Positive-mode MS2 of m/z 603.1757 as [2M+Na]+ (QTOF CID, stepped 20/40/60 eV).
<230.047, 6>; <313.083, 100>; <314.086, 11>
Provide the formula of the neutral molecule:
C11H18N2O5S
Interpreted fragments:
230.047 C9H12NO4S+
Anyone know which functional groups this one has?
carboxylic acid, amide, sulfonamide, piperidine
What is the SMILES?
CS(=O)(=O)N1CCCC(C(=O)NC2(C(=O)O)CC2)C1
